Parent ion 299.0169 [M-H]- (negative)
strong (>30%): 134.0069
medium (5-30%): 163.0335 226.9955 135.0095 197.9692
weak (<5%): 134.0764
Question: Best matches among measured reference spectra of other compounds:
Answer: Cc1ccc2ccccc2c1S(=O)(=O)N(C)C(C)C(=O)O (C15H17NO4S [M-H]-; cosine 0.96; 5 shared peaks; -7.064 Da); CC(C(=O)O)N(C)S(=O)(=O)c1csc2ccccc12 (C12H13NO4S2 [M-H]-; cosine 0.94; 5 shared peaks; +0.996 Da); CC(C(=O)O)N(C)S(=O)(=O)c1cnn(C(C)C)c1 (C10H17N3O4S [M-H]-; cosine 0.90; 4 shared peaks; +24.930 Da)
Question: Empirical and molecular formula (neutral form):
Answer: C11H12N2O4S2
Question: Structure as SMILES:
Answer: CC(C(=O)O)N(C)S(=O)(=O)c1cnc2ccsc2c1
Question: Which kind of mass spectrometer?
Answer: Bruker timsTOF Pro 2
Question: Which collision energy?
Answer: 40 eV
Question: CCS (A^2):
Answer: 163.4
